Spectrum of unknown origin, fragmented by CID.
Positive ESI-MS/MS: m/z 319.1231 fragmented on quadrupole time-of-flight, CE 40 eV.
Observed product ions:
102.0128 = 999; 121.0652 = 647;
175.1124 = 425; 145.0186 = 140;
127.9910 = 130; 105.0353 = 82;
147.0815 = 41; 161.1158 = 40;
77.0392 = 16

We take [M+H]+, so the intact neutral weighs 319.1231 - 1.0073 = 318.1158 Da.
formula_candidates=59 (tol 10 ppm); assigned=C15H18N4O2S; error=+2.4 ppm; rdbe=9
How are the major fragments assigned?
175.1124 C12H15O+, loss of C3H4N4OS
145.0186 C3H5N4OS+, loss of C12H14O
127.9910 C3H2N3OS+, loss of C12H17NO
121.0652 C8H9O+, loss of C7H10N4OS
102.0128 C2H4N3S+, loss of C13H15NO2
Proposed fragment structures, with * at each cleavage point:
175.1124 *C1(c2ccc(OC)cc2)CCCC1
145.0186 *NC(=O)Nc1nncs1
127.9910 *C(=O)Nc1nncs1
102.0128 *Nc1nncs1
Identified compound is 3-[1-(4-methoxyphenyl)cyclopentyl]-1-(1,3,4-thiadiazol-2-yl)urea; C15H18N4O2S; COc1ccc(C2(NC(=O)Nc3nncs3)CCCC2)cc1
